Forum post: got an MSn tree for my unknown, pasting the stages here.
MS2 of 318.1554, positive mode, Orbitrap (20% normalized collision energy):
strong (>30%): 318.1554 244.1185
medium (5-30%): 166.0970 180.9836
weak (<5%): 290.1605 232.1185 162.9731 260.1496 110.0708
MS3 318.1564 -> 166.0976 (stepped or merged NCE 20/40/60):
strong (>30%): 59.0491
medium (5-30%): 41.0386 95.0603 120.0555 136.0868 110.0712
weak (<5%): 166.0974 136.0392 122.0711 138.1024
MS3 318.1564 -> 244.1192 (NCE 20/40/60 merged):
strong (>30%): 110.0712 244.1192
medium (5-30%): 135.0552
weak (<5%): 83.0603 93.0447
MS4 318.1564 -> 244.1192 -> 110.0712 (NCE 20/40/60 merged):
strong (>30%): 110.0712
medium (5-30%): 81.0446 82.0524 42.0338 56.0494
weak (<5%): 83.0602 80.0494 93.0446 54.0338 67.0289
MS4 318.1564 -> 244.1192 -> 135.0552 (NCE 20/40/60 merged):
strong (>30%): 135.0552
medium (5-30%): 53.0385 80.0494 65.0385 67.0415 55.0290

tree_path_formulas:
C15H20N5O3+ -(C7H8N2O2)-> C8H12N3O+
C15H20N5O3+ -(C3H6O2)-> C12H14N5O+ -(C7H6N2O)-> C5H8N3+
C15H20N5O3+ -(C3H6O2)-> C12H14N5O+ -(C5H7N3)-> C7H7N2O+
ADDUCT: [M+H]+
FORMULA: C15H19N5O3
SMILES: CCOCC(=O)Nc1cc(C)nn1-c1nc(=O)c2c([nH]1)CCC2
